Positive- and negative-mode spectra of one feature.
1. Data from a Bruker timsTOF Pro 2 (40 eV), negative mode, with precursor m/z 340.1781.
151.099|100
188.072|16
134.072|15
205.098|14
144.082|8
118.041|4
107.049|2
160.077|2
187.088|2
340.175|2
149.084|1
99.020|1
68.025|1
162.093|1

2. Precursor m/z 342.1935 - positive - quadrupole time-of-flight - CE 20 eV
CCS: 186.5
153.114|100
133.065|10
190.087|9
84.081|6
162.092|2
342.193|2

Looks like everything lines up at 341.1854 from 340.1781 as [M-H]-, 341.1862 from 342.1935 as [M+H]+ neutral.
Anyone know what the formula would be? C18H23N5O2. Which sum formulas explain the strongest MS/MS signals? from the [M+H]+ precursor, 190.087 C11H12NO2+, 153.114 C7H13N4+, 133.065 C9H9O+, 84.081 C5H10N+. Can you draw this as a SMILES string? Cc1ccc(C(=O)NCC(=O)N2CCCCC2c2nc[nH]n2)cc1C.
